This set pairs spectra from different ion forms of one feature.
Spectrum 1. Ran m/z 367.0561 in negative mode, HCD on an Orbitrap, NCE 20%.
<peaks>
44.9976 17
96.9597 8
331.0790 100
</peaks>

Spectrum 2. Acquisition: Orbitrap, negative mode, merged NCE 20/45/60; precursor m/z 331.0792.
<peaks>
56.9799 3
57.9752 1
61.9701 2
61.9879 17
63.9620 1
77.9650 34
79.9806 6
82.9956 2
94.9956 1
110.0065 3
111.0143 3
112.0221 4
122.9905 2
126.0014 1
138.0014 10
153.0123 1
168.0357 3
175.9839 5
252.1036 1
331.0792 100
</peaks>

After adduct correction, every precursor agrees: 332.0867 from 367.0561 as [M+Cl]-, 332.0865 from 331.0792 as [M-H]-.
Assigned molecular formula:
C13H20N2O4S2
Q: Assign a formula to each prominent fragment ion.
from the [M-H]- precursor, 175.9839 C5H6NO2S2-, 79.9806 H2NO2S-, 77.9650 NO2S-
Top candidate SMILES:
Cc1cc(S(N)(=O)=O)sc1C(=O)N(C)CC1CCCOC1
